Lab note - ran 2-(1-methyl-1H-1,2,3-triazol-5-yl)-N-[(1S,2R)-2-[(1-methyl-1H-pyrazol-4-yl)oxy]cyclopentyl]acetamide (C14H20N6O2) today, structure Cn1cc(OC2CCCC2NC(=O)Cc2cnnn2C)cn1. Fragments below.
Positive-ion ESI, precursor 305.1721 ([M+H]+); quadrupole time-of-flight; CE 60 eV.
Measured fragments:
{97.064, 100};{124.051, 42};{84.082, 25};{96.056, 14};{67.055, 13};{99.056, 13};{68.051, 12};{141.078, 10};{120.081, 9};{108.082, 8};{113.072, 5};{96.082, 5};{77.040, 5};{82.030, 4};{83.061, 4};{91.056, 4};{111.055, 4};{94.053, 4};{79.055, 4};{121.076, 3}
